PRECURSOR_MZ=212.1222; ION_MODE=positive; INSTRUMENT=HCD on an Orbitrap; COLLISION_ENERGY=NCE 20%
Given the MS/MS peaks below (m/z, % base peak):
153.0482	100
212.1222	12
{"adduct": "[M+H]+", "neutral_mass": "211.1143", "candidate_formulas": "C7H18FN3OS (-2.5 ppm), C10H17N3S (+2.9 ppm), C9H19ClFNO (+4.8 ppm)", "formula": "C10H17N3S", "fragments": "153.0482 C7H9N2S+", "smiles": "CCCNC1CCc2nc(N)sc2C1"}
